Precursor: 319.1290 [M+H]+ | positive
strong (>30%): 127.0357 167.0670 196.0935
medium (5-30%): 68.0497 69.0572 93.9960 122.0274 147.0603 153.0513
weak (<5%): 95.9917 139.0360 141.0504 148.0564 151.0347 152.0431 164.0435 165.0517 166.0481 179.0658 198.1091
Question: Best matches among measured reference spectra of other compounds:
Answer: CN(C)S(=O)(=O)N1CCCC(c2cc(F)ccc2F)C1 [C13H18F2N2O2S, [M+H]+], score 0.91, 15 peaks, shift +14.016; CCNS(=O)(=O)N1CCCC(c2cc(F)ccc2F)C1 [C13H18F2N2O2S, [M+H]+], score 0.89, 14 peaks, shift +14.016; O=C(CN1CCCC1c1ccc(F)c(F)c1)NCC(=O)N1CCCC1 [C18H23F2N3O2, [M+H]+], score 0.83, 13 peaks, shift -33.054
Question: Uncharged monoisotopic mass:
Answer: 318.1214
Question: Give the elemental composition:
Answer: C14H20F2N2O2S
Question: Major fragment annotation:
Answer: 196.0935 C11H12F2N+; 167.0670 C10H9F2+; 127.0357 C7H5F2+
Question: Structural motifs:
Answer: sulfonamide; benzene ring; piperidine; aryl fluoride
Question: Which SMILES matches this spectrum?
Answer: CCN(C)S(=O)(=O)N1CCCC(c2cc(F)ccc2F)C1
Question: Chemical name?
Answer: 3-(2,5-difluorophenyl)-N-ethyl-N-methylpiperidine-1-sulfonamide
Question: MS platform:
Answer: Bruker timsTOF Pro 2
Question: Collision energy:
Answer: 40 eV
Question: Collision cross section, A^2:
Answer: 168.6
